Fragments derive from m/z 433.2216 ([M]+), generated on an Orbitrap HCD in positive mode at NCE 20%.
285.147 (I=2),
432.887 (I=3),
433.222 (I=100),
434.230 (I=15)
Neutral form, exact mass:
433.2226
Possible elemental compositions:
C23H27N7O2 (-1.1 ppm), C21H36ClNO6 (-2.2 ppm), C22H40ClNOS2 (-4.2 ppm); 60 CHNOPSFCl formulas within 5 ppm
What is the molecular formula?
C23H27N7O2
